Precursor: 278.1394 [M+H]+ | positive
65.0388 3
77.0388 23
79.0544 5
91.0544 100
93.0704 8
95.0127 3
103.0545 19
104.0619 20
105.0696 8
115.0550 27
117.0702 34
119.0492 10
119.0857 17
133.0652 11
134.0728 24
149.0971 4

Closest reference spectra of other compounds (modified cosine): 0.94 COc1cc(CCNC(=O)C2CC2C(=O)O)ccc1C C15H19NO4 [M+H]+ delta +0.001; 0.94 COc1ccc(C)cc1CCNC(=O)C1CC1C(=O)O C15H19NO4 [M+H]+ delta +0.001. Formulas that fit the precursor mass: C8H19N7O2S (+0.1 ppm), C16H15N5 (-2.2 ppm), C15H19NO4 (+2.6 ppm), C13H21F2NOS (+3.4 ppm), C10H19F4NO3 (+7.3 ppm); 16 CHNOPSFCl formulas within 10 ppm. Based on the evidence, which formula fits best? C15H19NO4. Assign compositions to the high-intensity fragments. 117.0702 C9H9+; 115.0550 C9H7+; 91.0544 C7H7+. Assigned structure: c1c(C)ccc(OC)c1CCNC(=O)C1(C(=O)O)CC1. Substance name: 1-{[2-(2-methoxy-5-methylphenyl)ethyl]carbamoyl}cyclopropane-1-carboxylic acid. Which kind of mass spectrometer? Bruker timsTOF Pro 2. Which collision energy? 60 eV. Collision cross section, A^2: 163.0.
